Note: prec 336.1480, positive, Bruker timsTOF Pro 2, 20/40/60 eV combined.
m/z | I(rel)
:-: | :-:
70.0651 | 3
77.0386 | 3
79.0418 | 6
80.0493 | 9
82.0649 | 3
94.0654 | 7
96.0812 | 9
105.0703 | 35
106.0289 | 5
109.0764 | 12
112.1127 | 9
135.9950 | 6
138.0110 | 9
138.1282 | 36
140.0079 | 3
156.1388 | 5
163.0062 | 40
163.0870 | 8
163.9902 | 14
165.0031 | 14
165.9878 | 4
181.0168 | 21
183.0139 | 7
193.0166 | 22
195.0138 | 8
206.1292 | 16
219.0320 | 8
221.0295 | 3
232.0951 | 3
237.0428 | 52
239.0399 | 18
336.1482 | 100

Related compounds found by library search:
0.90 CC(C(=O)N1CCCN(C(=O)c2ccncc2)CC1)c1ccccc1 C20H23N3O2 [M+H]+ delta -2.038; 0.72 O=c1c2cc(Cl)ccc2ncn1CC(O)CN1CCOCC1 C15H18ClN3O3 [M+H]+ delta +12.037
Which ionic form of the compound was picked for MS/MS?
[M+H]+
What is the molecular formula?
C17H22ClN3O2
State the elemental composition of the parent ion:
C17H23ClN3O2+
Proper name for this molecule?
6-chloro-3-[2-hydroxy-3-(4-methylpiperidin-1-yl)propyl]-3,4-dihydroquinazolin-4-one
Canonical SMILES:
CC1CCN(CC(O)Cn2cnc3ccc(Cl)cc3c2=O)CC1
